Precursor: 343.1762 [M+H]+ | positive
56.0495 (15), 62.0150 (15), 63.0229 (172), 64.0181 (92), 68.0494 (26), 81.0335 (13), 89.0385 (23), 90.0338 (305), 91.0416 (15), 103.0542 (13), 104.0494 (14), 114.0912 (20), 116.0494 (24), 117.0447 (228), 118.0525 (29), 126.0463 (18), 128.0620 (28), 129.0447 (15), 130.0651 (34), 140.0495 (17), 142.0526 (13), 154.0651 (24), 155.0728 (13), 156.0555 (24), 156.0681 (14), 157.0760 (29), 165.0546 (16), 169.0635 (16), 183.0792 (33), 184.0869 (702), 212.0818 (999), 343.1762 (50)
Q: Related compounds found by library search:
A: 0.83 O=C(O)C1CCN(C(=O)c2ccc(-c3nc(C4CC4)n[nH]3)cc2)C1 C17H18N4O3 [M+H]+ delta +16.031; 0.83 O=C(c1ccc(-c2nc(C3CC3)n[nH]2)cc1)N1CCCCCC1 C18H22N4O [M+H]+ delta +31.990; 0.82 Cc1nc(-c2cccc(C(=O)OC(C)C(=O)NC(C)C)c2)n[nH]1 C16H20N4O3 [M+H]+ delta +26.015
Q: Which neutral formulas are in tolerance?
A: C18H22N4O3 (-0.8 ppm), C10H26N6O5S (+1.1 ppm), C15H23FN4O4 (-4.1 ppm), C18H25ClF2N2 (+4.4 ppm); 24 CHNOPSFCl formulas within 5 ppm
Q: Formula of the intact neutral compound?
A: C18H22N4O3
Q: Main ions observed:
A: 212.0818 C12H10N3O+; 184.0869 C11H10N3+; 183.0792 C11H9N3+; 130.0651 C9H8N+; 90.0338 C6H4N+; 64.0181 C4H2N+
Q: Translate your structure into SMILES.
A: C1OCCN(C(=O)c2ccc(-c3n[nH]c(C4CC4)n3)cc2)C1CCO
Q: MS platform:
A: Orbitrap ID-X, MSn scans merged into one pseudo-MS2
Q: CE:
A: NCE 20/30/40/45/60 merged
